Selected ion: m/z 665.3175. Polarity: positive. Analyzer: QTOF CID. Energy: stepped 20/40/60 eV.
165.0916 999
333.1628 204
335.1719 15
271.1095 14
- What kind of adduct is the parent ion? [2M+H]+
- Give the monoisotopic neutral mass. 332.1558
- Provide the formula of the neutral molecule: C18H24N2O2S
- Can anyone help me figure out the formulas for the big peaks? 333.1628 C18H25N2O2S+; 165.0916 C10H13O2+
- Identify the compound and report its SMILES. COc1cc(C)c(CNC(C)c2csc(C3CC3)n2)cc1OC
